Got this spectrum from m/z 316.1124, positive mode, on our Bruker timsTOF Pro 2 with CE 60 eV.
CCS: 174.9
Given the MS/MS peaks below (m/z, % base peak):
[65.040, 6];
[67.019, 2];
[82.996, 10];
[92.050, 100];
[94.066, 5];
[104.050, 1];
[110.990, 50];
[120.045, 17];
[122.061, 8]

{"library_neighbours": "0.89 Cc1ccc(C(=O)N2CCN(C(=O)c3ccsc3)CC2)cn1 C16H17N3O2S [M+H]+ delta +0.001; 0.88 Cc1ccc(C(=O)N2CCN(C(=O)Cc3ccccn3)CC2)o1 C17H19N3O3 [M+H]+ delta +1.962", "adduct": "[M+H]+", "formula": "C16H17N3O2S", "smiles": "Cc1ncccc1C(=O)N1CCN(C(=O)c2ccsc2)CC1"}
